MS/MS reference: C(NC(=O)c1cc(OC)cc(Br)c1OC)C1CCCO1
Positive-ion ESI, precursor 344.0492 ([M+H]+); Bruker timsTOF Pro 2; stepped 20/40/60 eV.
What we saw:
tall (over 30%)	242.966 [C9H8BrO3+]
medium (5 to 30%)	344.049 [C14H19BrNO4+] 199.947 [C7H5BrO2+] 78.046 184.924
